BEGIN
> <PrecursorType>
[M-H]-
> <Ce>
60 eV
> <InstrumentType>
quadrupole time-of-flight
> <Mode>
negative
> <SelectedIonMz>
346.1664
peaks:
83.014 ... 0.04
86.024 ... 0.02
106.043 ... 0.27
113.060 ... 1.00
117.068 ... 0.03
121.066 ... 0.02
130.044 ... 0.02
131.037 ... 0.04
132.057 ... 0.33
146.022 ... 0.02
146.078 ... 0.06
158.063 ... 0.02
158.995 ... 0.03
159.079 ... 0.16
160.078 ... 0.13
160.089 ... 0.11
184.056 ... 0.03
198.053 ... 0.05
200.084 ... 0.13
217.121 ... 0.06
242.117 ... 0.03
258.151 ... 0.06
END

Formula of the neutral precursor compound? C19H25NO5. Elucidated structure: COc1cccc(C2(C(=O)N3CCOC(CC(=O)O)C3)CCCC2)c1.
